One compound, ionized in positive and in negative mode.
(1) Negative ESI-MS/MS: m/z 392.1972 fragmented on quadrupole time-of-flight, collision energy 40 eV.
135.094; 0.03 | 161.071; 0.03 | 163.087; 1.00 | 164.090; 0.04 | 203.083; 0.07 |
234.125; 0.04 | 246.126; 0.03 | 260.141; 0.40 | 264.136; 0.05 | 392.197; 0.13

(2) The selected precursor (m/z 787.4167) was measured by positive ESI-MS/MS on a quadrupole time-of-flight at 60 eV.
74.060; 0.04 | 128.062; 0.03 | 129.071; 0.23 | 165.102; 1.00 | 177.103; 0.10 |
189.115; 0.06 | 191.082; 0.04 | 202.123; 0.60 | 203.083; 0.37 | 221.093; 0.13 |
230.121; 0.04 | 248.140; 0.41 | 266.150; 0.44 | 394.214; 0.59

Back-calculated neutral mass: 393.2045 from 392.1972 as [M-H]-, 393.2047 from 787.4167 as [2M+H]+.
1. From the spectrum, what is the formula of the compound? C23H27N3O3
2. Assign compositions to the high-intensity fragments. from the [M-H]- precursor, 264.136 C13H18N3O3-; 260.141 C14H18N3O2-; 234.125 C12H16N3O2-; 203.083 C11H11N2O2-; 163.087 C9H11N2O-
3. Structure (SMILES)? CN(C)C(=O)c1cccc(NC(=O)CN2CCOC3(CCc4ccccc43)C2)c1
